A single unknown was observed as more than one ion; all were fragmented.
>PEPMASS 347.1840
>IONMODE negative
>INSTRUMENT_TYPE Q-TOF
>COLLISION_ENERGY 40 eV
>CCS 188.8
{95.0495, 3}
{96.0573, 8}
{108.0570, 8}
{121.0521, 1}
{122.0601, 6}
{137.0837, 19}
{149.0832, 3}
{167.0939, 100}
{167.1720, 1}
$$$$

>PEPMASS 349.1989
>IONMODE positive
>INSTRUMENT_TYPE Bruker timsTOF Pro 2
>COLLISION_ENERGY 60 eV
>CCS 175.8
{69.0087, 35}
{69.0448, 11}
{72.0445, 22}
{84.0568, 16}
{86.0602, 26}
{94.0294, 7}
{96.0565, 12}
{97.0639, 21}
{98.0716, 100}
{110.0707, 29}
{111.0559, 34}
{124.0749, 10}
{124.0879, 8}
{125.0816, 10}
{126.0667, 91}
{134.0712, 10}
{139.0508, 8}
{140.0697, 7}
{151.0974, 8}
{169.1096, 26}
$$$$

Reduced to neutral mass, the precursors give 348.1913 from 347.1840 as [M-H]-; 348.1916 from 349.1989 as [M+H]+.
Give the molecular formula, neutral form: C16H24N6O3. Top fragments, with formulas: from the [M-H]- precursor, 167.0939 C7H11N4O-; 137.0837 C6H9N4-; 122.0601 C7H8NO-; 108.0570 C5H6N3-; 96.0573 C4H6N3-. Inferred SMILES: Cc1n[nH]c(C2CN(C(=O)CCCc3nc(C(C)C)no3)CCO2)n1.
